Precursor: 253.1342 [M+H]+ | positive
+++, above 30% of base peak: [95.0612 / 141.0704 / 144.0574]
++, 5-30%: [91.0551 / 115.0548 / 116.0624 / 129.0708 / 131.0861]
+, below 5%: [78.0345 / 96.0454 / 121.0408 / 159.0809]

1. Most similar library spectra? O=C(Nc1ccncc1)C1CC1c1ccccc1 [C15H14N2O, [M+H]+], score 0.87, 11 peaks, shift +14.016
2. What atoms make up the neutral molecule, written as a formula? C16H16N2O
3. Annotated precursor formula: C16H17N2O+
4. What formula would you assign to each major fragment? 144.0574 C10H8O+; 141.0704 C11H9+; 95.0612 C5H7N2+
5. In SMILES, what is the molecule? CC1C(C(=O)Nc2ccncc2)C1c1ccccc1
6. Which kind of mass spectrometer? Bruker timsTOF Pro 2
7. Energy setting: 40 eV
8. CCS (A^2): 171.3
